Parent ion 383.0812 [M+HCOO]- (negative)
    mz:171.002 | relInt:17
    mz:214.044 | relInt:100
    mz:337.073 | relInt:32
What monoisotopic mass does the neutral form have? 338.0833
Formulas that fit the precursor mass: C14H12F2N4O4 (+1.0 ppm), C16H16ClFN2O3 (-1.0 ppm), C11H20Cl2N6S (-5.1 ppm), C9H18F3N2O6P (-7.3 ppm), C8H21Cl2FN6OS (-8.5 ppm); 106 CHNOPSFCl formulas within 10 ppm
Determine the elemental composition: C16H16ClFN2O3
Fragment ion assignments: 337.073 C16H15ClFN2O3-, 214.044 C10H10ClFNO-, 171.002 C8H5ClFO-
Which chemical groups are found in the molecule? urea; benzene ring; morpholine; furan; aryl fluoride; aryl chloride
Please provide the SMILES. O=C(NCc1ccco1)N1CCOC(c2ccc(F)c(Cl)c2)C1
Record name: 2-(3-chloro-4-fluorophenyl)-N-[(furan-2-yl)methyl]morpholine-4-carboxamide
Instrument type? Bruker timsTOF Pro 2
CE: 20 eV
CCS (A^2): 188.4
